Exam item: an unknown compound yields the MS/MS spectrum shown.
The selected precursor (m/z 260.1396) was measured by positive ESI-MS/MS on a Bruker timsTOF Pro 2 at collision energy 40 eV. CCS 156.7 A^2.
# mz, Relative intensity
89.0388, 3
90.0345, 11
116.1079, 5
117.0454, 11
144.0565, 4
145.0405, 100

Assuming [M+H]+, what neutral mass results? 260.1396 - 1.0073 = 259.1323 Da.
10 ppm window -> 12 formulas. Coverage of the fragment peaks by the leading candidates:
C14H17N3O2 +1.0 ppm, 100%
C9H18ClN7 +4.3 ppm, 79%
C12H22NO3P -5.4 ppm, 90%
C13H22ClNO2 -6.1 ppm, 90%
C7H14FN9O +6.9 ppm, 92%
Chosen: C14H17N3O2. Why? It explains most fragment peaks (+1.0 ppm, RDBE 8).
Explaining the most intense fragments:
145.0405 C8H5N2O+, loss of C6H13NO
144.0565 C8H6N3+, loss of C6H12O2
117.0454 C7H5N2+, loss of C7H13NO2
116.1079 C6H14NO+, loss of C8H4N2O
90.0345 C6H4N+, loss of C8H14N2O2
Which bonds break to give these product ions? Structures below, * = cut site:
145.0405 *C(=O)c1n[nH]c2ccccc12
117.0454 *c1n[nH]c2ccccc12
116.1079 *N1CCCOCC1C
Verdict: CC1COCCCN1C(=O)c1n[nH]c2ccccc12 (formula C14H17N3O2).
